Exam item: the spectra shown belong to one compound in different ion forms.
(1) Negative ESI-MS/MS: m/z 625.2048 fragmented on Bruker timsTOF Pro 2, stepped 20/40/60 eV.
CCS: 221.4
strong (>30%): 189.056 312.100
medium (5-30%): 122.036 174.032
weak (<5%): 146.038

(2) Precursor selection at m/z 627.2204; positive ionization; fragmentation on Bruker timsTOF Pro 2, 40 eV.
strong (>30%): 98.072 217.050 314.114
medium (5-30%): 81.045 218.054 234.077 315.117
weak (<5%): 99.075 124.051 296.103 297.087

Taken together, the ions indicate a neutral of 313.1060 from 625.2048 as [2M-H]-; 313.1066 from 627.2204 as [2M+H]+.
FORMULA	C16H15N3O4
FRAGMENTS	from the [2M-H]- precursor, 312.100 C16H14N3O4-; 189.056 C11H9O3-; 122.036 C5H4N3O-
SMILES	COc1ccc2c(CC(=O)NCc3cc[nH]n3)cc(=O)oc2c1
